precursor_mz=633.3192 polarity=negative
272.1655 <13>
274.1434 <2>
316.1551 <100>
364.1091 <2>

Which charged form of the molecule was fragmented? [2M-H]-
MONOISOTOPIC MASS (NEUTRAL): 317.1627
Top-ranked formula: C18H23NO4
Interpreted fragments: 316.1551 C18H22NO4-, 272.1655 C17H22NO2-
Candidate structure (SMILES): COc1cc(C(=O)N2CCC(C(=O)O)C3CCCC32)ccc1C
MS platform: Bruker timsTOF Pro 2
CE: 20/40/60 eV combined
CCS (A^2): 252.6
